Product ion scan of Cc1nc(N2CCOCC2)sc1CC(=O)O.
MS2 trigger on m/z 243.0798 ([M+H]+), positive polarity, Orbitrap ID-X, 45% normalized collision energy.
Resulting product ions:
[picco 70.9946: 15; picco 153.0477: 31 C7H9N2S+; picco 154.0554: 74 C7H10N2S+; picco 172.0419: 15; picco 197.0740: 18 C9H13N2OS+; picco 198.0815: 13 C9H14N2OS+; picco 199.0531: 100 C8H11N2O2S+; picco 243.0793: 71 C10H15N2O3S+]
